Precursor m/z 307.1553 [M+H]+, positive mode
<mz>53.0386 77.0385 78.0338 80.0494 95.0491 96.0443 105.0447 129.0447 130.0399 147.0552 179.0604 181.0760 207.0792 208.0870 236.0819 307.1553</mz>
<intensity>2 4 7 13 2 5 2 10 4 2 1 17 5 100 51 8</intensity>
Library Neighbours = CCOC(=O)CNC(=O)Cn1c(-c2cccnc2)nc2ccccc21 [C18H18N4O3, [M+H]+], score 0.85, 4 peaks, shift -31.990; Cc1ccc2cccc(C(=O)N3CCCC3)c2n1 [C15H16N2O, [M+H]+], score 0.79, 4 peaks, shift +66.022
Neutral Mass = 306.1481
Formula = C18H18N4O
Diagnostic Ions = 77.0385 = phenyl
Smiles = c1(-c2ccccn2)nc2ccccc2n1CC(=O)N1CCCC1
Instrument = Orbitrap ID-X, MSn scans merged into one pseudo-MS2
Collision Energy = NCE 15/20/40/60 merged
